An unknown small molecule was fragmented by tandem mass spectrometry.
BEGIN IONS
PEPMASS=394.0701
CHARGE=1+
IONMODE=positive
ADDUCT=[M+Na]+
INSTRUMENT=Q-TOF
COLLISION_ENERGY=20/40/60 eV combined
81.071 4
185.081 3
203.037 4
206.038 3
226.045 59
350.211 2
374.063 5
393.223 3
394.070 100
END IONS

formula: C17H16F3NO3S
smiles: O=S1(=O)C(c2ccccc2)CCN1Cc1cc(F)ccc1OC(F)F
